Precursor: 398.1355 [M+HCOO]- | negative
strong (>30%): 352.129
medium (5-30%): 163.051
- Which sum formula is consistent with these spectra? C19H19N3O4
- Which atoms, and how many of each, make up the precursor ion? C20H20N3O6-
- Structure, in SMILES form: O(C)c1cccc(N2CC(NC(=O)c3cccc(C(N)=O)c3)CC2=O)c1
- Which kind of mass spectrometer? Orbitrap ID-X
- Energy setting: 15% (normalized)
